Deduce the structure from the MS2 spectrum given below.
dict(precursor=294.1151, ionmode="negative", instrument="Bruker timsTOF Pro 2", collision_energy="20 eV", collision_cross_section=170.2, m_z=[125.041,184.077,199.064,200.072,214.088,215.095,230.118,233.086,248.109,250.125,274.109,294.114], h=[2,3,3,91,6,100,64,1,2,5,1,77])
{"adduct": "[M-H]-", "neutral_mass": "295.1220", "precursor_ion": "C15H17FNO4-", "fragments": "250.125 C14H17FNO2-; 230.118 C14H16NO2-; 215.095 C13H13NO2-; 214.088 C13H12NO2-; 200.072 C12H10NO2-", "neutral_losses": "CO2 (carbon dioxide) to 250.125", "formula": "C15H18FNO4", "rdbe": "7", "groups": "carboxylic acid, amide, methoxy, benzene ring, piperidine, aryl fluoride", "smiles": "COc1ccc(C(=O)N2CCCC(C)C2C(=O)O)c(F)c1"}
